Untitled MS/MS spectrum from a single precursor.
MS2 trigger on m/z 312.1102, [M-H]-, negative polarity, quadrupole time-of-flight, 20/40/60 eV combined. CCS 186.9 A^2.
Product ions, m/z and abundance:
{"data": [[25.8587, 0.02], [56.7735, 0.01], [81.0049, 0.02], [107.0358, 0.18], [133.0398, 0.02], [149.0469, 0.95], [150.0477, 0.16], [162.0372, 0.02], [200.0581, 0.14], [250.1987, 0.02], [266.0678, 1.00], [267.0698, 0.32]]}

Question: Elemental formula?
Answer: C15H15N5O3
Question: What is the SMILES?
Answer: CCOC(=O)Nc1cccc(Oc2cc(C)nc3ncnn23)c1
Question: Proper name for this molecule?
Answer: ethyl N-[3-({5-methyl-[1,2,4]triazolo[1,5-a]pyrimidin-7-yl}oxy)phenyl]carbamate
